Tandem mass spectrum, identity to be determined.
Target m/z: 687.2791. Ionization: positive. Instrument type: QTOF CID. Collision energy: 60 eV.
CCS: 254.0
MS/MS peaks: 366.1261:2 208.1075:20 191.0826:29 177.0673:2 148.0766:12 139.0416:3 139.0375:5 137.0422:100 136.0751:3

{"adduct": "[2M+H]+", "formula": "C18H21N3O2S", "smiles": "CNC(=O)c1ccc(CNC(=O)NC2CCCc3sccc32)cc1", "name": "N-methyl-4-({[(4,5,6,7-tetrahydro-1-benzothiophen-4-yl)carbamoyl]amino}methyl)benzamide"}
